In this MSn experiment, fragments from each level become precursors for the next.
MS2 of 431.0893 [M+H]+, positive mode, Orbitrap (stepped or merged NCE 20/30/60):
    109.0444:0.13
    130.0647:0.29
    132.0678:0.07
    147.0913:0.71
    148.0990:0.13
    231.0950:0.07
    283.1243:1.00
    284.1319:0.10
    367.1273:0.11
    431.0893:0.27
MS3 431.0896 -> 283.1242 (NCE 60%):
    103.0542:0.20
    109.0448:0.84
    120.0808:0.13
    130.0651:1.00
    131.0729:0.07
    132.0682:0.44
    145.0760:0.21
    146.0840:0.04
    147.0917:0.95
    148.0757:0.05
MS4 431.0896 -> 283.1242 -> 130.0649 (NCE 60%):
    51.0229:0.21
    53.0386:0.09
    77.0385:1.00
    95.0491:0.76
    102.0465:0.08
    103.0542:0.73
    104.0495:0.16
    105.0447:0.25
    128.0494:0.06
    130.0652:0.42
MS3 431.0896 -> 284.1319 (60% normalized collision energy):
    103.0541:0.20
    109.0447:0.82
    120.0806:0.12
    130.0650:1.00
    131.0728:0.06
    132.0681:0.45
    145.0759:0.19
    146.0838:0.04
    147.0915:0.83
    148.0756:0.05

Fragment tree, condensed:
C21H20FN2O3S2+ -(C4H4O2S2)-> C17H16FN2O+ -(C8H8FNO)-> C9H8N+
C21H20FN2O3S2+ -(C4H3O2S2)-> C17H17FN2O+
Formula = C21H19FN2O3S2
Smiles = O=C(Cc1ccc(F)cc1)Nc1ccc2c(c1)N(S(=O)(=O)c1cccs1)CCC2
